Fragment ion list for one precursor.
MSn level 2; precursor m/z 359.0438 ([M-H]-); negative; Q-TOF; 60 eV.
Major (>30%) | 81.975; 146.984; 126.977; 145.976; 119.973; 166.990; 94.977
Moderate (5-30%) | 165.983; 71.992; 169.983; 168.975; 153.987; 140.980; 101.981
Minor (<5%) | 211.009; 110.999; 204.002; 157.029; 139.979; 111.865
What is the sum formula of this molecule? C13H11F3N4O3S. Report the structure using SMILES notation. COc1ncccc1CNC(=O)C(=O)Nc1nc(C(F)(F)F)cs1.
